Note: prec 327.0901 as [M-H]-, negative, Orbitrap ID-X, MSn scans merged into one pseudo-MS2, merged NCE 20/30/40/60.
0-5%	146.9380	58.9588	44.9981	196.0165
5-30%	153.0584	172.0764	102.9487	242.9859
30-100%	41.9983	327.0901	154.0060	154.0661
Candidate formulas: C18H17ClN2O2 (-1.5 ppm), C16H21FO2S2 (+2.1 ppm), C10H19Cl2FN6O (-2.3 ppm); 33 CHNOPSFCl formulas within 5 ppm. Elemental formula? C18H17ClN2O2. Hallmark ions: 41.9983 = cyanate. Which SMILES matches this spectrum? O=C(NC(CO)Cc1c[nH]c2ccccc12)c1ccc(Cl)cc1.
